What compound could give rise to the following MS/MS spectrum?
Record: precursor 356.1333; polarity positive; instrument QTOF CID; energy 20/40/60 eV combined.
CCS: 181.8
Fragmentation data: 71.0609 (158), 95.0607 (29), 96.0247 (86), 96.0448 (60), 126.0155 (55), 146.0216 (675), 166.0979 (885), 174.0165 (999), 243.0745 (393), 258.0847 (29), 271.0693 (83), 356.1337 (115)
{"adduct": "[M+H]+", "neutral_mass": "355.1256", "formula": "C15H16F3N5O2", "groups": "amide, pyridine, pyrrolidine, trifluoromethyl", "smiles": "C1CCN(C(=O)c2ccnc(C(F)(F)F)c2)C1c1nc(N(C)C)no1"}
